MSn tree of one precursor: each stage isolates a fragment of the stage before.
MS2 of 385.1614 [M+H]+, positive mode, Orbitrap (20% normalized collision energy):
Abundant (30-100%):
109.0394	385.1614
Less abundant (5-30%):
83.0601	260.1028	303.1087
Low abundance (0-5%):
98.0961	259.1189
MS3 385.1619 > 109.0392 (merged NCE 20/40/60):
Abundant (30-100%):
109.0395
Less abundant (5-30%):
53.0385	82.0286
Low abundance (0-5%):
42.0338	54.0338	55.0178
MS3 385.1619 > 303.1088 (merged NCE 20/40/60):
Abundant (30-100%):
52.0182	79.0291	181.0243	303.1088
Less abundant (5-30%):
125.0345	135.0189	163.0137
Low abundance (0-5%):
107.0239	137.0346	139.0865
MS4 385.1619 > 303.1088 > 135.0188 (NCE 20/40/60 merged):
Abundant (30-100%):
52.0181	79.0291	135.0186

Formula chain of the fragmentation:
C18H21N6O4+ -(C13H16N4O3)-> C5H5N2O+
C18H21N6O4+ -(C4H6N2)-> C14H15N4O4+ -(C8H12N2O2)-> C6H3N2O2+
Assigned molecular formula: C18H20N6O4
Structure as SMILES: Cn1cc(C(=O)NCC2CCN(C(=O)c3ncoc3-c3ccon3)CC2)cn1
